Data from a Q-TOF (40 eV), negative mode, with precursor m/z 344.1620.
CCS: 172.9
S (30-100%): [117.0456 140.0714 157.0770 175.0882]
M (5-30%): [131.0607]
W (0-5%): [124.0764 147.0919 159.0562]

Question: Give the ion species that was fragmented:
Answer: [M-H]-
Question: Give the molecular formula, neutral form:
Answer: C18H23N3O4
Question: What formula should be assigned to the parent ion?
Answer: C18H22N3O4-
Question: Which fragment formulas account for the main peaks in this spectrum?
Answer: 175.0882 C10H11N2O-, 157.0770 C10H9N2-, 140.0714 C7H10NO2-, 131.0607 C8H7N2-, 117.0456 C7H5N2-
Question: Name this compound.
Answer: 1-[2-(2,2-dimethyl-3-oxo-1,2,3,4-tetrahydroquinoxalin-1-yl)-2-oxoethyl]piperidine-3-carboxylic acid
Question: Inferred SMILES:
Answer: CC1(C)C(=O)Nc2ccccc2N1C(=O)CN1CCCC(C(=O)O)C1
